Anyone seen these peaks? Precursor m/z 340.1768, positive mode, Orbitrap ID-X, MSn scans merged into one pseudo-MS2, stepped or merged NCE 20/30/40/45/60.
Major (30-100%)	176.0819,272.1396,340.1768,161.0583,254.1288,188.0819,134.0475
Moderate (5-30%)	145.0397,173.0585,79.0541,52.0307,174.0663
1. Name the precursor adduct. [M+H]+
2. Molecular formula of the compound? C18H21N5O2
3. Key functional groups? alcohol, methoxy, benzene ring, imidazole, pyrimidine
4. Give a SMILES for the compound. COc1cccc2c(NC3CC(Cn4ccnc4)CC3O)ncnc12
